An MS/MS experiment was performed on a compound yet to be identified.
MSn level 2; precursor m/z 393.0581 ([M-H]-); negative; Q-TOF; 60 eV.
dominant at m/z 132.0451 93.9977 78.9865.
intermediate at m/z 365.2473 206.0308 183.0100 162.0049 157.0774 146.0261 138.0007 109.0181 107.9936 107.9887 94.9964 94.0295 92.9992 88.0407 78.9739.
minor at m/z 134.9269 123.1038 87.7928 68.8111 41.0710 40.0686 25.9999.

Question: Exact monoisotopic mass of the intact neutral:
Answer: 394.0657
Question: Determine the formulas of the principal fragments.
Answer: 93.9977 CH4NO2S-, 78.9865 CH3O2S-, 78.9739 HNO2S-
Question: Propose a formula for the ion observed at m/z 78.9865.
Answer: CH3O2S-
Question: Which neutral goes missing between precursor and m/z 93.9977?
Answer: C16H13NO3S
Question: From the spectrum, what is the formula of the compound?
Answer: C17H18N2O5S2
Question: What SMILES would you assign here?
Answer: CS(=O)(=O)NCc1ccc(C(=O)N(Cc2ccco2)Cc2cccs2)o1
Question: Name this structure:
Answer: N-[(furan-2-yl)methyl]-5-(methanesulfonamidomethyl)-N-[(thiophen-2-yl)methyl]furan-2-carboxamide
